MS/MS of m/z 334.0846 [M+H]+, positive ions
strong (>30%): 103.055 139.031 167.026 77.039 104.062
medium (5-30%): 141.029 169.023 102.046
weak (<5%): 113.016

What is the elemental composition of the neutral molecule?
C17H16ClNO4
Lost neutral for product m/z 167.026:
C8H9NO3
Detected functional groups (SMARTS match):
carboxylic acid, amide, benzene ring, aryl chloride
Putative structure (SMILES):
Cc1cc(Cl)c(C(=O)Nc2cccc(OCC(=O)O)c2)cc1C
Known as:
2-[3-(2-chloro-4,5-dimethylbenzamido)phenoxy]acetic acid
MS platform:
Bruker timsTOF Pro 2
CE:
60 eV
CCS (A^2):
177.6
